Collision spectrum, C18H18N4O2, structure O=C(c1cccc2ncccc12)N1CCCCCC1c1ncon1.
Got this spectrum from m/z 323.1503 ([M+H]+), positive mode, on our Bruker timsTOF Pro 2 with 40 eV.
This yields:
158.060:100 156.045:82 128.050:48 130.065:10 198.067:7 253.134:5 173.071:5 323.151:3 280.144:2
